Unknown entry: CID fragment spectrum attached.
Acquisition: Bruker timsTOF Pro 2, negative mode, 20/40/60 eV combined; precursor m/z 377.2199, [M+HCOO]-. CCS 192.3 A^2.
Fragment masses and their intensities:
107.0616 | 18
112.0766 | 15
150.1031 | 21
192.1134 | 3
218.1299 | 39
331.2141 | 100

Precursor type [M+HCOO]-; M(neutral) = 377.2199 - 44.9982 = 332.2217 Da.
10 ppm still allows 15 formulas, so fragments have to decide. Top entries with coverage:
C18H28N4O2 +1.4 ppm, 100%
C16H33N2O3P -3.6 ppm, 100%
C14H24N10 +9.5 ppm, 100%
In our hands C18H28N4O2 and C14H24N10 covered the product ions equally; we went with C18H28N4O2 (+1.4 ppm, RDBE 7).
Observed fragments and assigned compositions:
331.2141 C18H27N4O2-, loss of formic acid from the adduct (CH2O2)
218.1299 C12H16N3O-, loss of C7H13NO3
192.1134 C10H14N3O-, loss of C9H15NO3
150.1031 C8H12N3-, loss of C11H17NO4
112.0766 C6H10NO-, loss of C13H19N3O3
107.0616 C6H7N2-, loss of C13H22N2O4
Fragment-to-structure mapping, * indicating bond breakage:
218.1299 *C(C)CC(=O)NCCNc1cccc(C)n1
192.1134 *CC(=O)NCCNc1cccc(C)n1
150.1031 *NCCNc1cccc(C)n1
112.0766 *NC(=O)C1CCCC1
Taken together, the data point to Cc1cccc(NCCNC(=O)CC(C)NC(=O)C2CCCC2)n1 (C18H28N4O2).
